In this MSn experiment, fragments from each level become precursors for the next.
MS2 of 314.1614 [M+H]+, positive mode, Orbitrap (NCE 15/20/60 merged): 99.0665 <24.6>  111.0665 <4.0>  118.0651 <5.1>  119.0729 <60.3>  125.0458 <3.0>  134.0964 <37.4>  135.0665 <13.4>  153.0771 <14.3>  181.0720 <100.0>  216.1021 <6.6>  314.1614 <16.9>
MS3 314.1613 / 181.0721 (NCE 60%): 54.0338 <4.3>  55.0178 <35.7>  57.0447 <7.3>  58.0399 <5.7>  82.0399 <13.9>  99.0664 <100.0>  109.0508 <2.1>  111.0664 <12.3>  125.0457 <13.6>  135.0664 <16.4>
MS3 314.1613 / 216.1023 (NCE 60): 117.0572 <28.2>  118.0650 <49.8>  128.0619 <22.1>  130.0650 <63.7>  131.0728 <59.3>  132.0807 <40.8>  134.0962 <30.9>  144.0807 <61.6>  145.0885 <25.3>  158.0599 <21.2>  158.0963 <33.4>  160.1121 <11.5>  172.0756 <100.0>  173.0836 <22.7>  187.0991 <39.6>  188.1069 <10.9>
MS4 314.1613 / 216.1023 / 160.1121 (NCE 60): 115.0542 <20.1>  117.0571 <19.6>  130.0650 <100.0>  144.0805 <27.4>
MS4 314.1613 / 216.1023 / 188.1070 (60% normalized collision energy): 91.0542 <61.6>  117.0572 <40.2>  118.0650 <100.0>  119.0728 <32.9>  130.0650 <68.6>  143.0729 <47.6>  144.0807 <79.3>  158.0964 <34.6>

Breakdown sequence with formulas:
C16H20N5O2+, minus C9H11N gives C7H9N4O2+
C16H20N5O2+, minus C3H6N4 gives C13H14NO2+, minus C2O2 gives C11H14N+
C16H20N5O2+, minus C3H6N4 gives C13H14NO2+, minus CO gives C12H14NO+
Composition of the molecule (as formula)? C16H19N5O2. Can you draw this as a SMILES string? CCc1ccccc1N1CC(C(=O)Nc2n[nH]c(C)n2)CC1=O.
